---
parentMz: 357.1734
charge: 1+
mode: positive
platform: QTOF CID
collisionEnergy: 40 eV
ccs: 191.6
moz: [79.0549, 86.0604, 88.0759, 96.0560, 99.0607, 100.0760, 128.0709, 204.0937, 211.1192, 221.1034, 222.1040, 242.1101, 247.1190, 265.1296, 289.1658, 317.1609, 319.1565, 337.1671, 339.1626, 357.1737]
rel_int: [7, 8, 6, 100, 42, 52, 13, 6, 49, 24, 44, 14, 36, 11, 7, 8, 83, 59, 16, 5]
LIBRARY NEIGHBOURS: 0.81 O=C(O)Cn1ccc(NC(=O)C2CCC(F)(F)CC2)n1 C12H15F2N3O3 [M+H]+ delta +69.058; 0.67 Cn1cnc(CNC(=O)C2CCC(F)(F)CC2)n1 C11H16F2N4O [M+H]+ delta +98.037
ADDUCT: [M+H]+
NEUTRAL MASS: 356.1660
CANDIDATE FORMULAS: C16H22F2N4O3 (+0.4 ppm), C18H28O5S (+1.1 ppm), C11H20N10O4 (-2.2 ppm); 60 CHNOPSFCl formulas within 10 ppm
FORMULA: C16H22F2N4O3
FRAGMENTS: 337.1671 C16H22FN4O3+, 319.1565 C16H20FN4O2+, 211.1192 C9H15N4O2+, 100.0760 C5H10NO+, 96.0560 C4H6N3+
DIAGNOSTIC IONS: 100.0760 = methylene-morpholinium
SMILES: O=C(Nc1ccn(CC(=O)N2CCOCC2)n1)C1CCC(F)(F)CC1
